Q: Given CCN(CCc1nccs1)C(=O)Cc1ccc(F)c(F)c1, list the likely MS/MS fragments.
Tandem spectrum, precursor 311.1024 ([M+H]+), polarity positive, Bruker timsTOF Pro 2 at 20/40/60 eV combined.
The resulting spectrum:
Ion at 100.022, int. 17 [C4H6NS+]
Ion at 112.022, int. 100 [C5H6NS+]
Ion at 114.018, int. 5
Ion at 127.036, int. 13 [C7H5F2+]
Ion at 157.080, int. 4 [C7H13N2S+]
Ion at 200.089, int. 12 [C10H12F2NO+]
Ion at 311.103, int. 12 [C15H17F2N2OS+]
Ion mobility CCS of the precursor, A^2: 167.1
